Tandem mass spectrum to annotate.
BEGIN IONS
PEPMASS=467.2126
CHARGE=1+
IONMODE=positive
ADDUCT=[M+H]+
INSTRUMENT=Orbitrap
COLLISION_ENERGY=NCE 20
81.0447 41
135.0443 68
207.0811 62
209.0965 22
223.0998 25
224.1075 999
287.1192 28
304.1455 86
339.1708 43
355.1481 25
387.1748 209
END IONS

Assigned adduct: [M+H]+. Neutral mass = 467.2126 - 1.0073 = 466.2053 Da.
Of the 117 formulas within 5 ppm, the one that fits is C25H30N4O3S (+3.1 ppm, RDBE 13).
Explained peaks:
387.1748 C21H27N2O3S+, loss of C4H4N2
339.1708 C20H23N2O3+, loss of C5H8N2S
304.1455 C19H18N3O+, loss of C6H13NO2S
224.1075 C15H14NO+, loss of C10H17N3O2S
207.0811 C15H11O+, loss of C10H20N4O2S
81.0447 C4H5N2+, loss of C21H26N2O3S
Here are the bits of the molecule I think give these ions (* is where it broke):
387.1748 *NCc1ccc(C(=O)NC(CCSC)C(=O)OC)c(-c2ccccc2C)c1
304.1455 *C(=O)c1ccc(CNCc2cnc[nH]2)cc1-c1ccccc1C
207.0811 *Cc1ccc(C(*)=O)c(-c2ccccc2C)c1
81.0447 *Cc1cnc[nH]1
Into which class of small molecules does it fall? Carboxylic acids and derivatives / Amino acids, peptides, and analogues
Best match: COC(=O)C(CCSC)NC(=O)c1ccc(CNCc2cnc[nH]2)cc1-c1ccccc1C [C25H30N4O3S]
